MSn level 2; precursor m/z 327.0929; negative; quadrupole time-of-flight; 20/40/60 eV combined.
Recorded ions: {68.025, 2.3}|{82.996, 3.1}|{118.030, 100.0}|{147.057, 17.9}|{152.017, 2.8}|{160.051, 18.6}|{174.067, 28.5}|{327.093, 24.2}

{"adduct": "[M-H]-", "formula": "C16H16N4O2S", "smiles": "c1cccc(-c2nnc[nH]2)c1OCC(=O)NC(C)c1cccs1", "name": "N-[1-(thiophen-2-yl)ethyl]-2-[2-(4H-1,2,4-triazol-3-yl)phenoxy]acetamide"}
